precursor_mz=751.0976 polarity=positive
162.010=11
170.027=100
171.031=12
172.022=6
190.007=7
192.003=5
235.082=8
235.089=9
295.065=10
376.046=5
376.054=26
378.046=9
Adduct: [2M+H]+
Formula: C17H14ClN3O3S
Smiles: NS(=O)(=O)c1cccc(CNC(=O)c2cc(Cl)c3ccccc3n2)c1
Name: 4-chloro-N-[(3-sulfamoylphenyl)methyl]quinoline-2-carboxamide
Instrument: Bruker timsTOF Pro 2
Collision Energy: 60 eV
Ccs: 239.6
